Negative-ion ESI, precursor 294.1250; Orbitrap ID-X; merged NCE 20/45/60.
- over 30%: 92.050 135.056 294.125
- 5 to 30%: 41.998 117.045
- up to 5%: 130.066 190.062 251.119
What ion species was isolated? [M-H]-
Calculated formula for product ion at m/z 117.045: C7H5N2-
Anyone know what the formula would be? C17H17N3O2
Functional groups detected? amide; secondary amine; benzene ring
Q: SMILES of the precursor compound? NC(=O)c1ccc(NC(=O)C2Cc3ccccc3CN2)cc1
